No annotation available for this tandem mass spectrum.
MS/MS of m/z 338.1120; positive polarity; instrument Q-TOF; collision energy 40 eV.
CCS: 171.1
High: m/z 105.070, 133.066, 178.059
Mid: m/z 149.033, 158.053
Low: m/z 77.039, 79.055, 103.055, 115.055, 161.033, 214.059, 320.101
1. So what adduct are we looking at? [M+H]+
2. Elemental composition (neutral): C16H14F3N3O2
3. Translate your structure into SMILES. O=C(NCc1ncc(C(F)(F)F)cn1)C1COc2ccccc2C1
